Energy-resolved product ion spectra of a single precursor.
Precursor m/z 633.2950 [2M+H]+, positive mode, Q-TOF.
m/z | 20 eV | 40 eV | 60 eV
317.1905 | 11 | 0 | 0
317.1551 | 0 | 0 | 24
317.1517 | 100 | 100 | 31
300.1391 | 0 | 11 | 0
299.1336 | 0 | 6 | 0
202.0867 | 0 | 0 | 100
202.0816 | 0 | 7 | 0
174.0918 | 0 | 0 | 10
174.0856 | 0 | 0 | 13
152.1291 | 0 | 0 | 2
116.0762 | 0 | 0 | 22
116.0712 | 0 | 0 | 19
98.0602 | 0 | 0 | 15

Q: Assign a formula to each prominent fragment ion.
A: 202.0867 C12H12NO2+; 116.0712 C5H10NO2+; 98.0602 C5H8NO+
Q: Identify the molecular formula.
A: C17H20N2O4
Q: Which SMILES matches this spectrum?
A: Cc1ccc(N2CCC(C(=O)N3CCC(C(=O)O)C3)C2=O)cc1
